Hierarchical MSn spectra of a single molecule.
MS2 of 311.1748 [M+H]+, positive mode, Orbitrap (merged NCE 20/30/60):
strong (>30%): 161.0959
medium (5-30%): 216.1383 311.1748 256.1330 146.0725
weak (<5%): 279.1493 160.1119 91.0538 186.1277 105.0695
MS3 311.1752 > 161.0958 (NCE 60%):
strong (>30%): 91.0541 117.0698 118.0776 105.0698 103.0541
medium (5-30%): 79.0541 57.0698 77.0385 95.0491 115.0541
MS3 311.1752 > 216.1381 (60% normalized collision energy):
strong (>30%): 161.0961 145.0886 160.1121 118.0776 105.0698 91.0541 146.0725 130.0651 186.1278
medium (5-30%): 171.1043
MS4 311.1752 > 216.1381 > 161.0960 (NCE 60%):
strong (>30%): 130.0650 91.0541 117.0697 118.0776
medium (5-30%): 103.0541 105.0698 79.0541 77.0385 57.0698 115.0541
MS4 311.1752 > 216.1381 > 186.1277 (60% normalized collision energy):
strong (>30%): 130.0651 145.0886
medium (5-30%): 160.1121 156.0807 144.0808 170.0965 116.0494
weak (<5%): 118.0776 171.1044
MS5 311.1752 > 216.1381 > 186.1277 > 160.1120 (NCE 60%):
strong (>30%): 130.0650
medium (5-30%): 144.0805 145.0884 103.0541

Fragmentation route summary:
C19H23N2O2+ -(C8H10N2O)-> C11H13O+
C19H23N2O2+ -(C5H5NO)-> C14H18NO+ -(C3H5N)-> C11H13O+
C19H23N2O2+ -(C5H5NO)-> C14H18NO+ -(CH2O)-> C13H16N+ -(C2H2)-> C11H14N+
- Which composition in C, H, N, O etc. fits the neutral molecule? C19H22N2O2
- What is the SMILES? c1cc(OC2CN(C(=O)c3ccc(C(C)(C)C)cc3)C2)ccn1
- Annotated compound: 4-{[1-(4-tert-butylbenzoyl)azetidin-3-yl]oxy}pyridine
